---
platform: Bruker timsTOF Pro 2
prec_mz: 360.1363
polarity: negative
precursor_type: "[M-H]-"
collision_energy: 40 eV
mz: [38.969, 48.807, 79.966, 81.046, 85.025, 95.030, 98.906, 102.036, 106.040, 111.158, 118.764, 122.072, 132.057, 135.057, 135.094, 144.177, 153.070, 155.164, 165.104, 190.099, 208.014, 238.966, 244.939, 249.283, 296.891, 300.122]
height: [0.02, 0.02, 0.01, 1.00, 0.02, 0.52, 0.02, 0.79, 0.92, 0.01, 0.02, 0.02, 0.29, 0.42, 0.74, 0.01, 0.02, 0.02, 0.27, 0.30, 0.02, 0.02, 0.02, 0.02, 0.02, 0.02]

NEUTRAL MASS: 361.1438
PRECURSOR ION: C18H19FN3O4-
FRAGMENTS: 190.099 C10H12N3O-, 135.057 C7H7N2O-, 132.057 C7H6N3-, 106.040 C5H4N3-, 95.030 C6H4F-
FORMULA: C18H20FN3O4
RDBE: 10
GROUPS: carboxylic acid, amide, benzene ring, pyrazole, aryl fluoride
SMILES: Cc1c(C(=O)NC(C(=O)O)c2ccccc2F)cnn1C1CCOCC1
NAME: 2-(2-fluorophenyl)-2-{[5-methyl-1-(oxan-4-yl)-1H-pyrazol-4-yl]formamido}acetic acid
